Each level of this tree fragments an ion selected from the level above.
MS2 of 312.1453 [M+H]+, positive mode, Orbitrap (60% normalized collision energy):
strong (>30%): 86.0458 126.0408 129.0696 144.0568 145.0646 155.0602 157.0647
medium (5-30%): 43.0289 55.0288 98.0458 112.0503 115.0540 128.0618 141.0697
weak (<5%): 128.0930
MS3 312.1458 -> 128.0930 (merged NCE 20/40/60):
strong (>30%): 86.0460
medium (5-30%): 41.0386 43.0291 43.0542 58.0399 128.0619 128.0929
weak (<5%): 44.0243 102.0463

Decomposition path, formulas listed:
C16H18N5O2+ -(C12H8O2)-> C4H10N5+
Suggest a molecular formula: C16H17N5O2. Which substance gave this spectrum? 2-(2-naphthyloxy)-N-(2-propyl-2H-tetraazol-5-yl)acetamide. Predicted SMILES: CCCn1nnc(NC(=O)COc2ccc3ccccc3c2)n1.
